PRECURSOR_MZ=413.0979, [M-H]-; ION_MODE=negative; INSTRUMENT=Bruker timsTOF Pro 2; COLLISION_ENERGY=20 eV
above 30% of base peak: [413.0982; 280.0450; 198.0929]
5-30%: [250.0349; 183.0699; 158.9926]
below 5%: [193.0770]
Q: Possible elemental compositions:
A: C21H19FN2O4S (+0.5 ppm), C15H19ClN6O6 (-0.7 ppm), C13H23N2O11P (+3.0 ppm); 237 CHNOPSFCl formulas within 10 ppm
Q: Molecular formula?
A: C21H19FN2O4S
Q: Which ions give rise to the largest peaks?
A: 280.0450 C13H11FNO3S-; 250.0349 C12H9FNO2S-; 193.0770 C13H9N2-; 158.9926 C6H4FO2S-
Q: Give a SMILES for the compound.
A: COc1ccccc1N(CC(=O)Nc1ccccc1)S(=O)(=O)c1ccc(F)cc1
